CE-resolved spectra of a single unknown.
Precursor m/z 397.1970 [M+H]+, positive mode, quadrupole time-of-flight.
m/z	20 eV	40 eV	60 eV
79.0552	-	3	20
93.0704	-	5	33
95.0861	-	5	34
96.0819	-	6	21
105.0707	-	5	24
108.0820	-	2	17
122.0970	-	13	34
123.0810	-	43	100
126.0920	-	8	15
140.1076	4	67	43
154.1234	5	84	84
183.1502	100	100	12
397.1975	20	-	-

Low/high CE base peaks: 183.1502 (C10H19N2O+) / 123.0810 (C8H11O+).
{"formula": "C18H23F3N6O", "smiles": "NCC1CN(Cc2nnnn2-c2ccc(C(F)(F)F)cc2)CC12CCOCC2"}
